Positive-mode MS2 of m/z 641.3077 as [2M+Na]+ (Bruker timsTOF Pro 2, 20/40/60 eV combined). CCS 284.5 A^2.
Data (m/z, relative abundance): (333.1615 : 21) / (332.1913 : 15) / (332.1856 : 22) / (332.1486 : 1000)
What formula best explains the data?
C17H19N5O
What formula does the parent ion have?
C34H38N10NaO2+
What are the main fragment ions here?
332.1486 C17H19N5NaO+
